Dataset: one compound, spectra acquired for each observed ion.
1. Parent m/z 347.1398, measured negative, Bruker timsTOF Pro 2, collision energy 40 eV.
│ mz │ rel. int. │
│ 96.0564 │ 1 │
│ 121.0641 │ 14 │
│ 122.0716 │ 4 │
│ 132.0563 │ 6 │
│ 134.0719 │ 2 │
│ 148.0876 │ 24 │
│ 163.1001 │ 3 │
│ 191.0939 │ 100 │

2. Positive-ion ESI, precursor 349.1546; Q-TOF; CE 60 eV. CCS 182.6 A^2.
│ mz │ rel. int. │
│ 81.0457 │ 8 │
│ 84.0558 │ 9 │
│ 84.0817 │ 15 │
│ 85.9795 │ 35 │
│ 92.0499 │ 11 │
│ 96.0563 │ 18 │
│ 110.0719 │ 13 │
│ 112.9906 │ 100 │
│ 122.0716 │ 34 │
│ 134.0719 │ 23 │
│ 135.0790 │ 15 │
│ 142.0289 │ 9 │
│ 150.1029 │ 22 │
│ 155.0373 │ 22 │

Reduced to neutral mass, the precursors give 348.1471 from 347.1398 as [M-H]-, 348.1473 from 349.1546 as [M+H]+.
Question: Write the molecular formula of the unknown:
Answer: C16H21ClN6O
Question: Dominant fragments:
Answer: from the [M+H]+ precursor, 155.0373 C7H8ClN2+; 150.1029 C8H12N3+; 134.0719 C7H8N3+; 122.0716 C6H8N3+; 112.9906 C4H2ClN2+
Question: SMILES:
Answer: Cc1nc(C2CCCCN2C(=O)c2nc(C(C)C)ncc2Cl)n[nH]1
Question: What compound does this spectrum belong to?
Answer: 5-chloro-4-[2-(5-methyl-1H-1,2,4-triazol-3-yl)piperidine-1-carbonyl]-2-(propan-2-yl)pyrimidine
